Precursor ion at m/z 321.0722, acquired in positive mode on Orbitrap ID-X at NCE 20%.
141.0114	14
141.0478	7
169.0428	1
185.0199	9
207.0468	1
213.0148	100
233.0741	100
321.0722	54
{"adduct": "[M+H]+", "candidate_formulas": "C13H18FO4PS (+0.6 ppm), C15H16N2O2S2 (-1.2 ppm), C7H9F5N6O3 (-2.2 ppm), C11H16ClF3O5 (+3.4 ppm); 45 CHNOPSFCl formulas within 5 ppm", "formula": "C15H16N2O2S2", "name": "2-(2-methoxyphenyl)-5-methyl-3-(5-methyl-1,3-thiazol-2-yl)-1,3-thiazolidin-4-one", "smiles": "COc1ccccc1C1SC(C)C(=O)N1c1ncc(C)s1"}
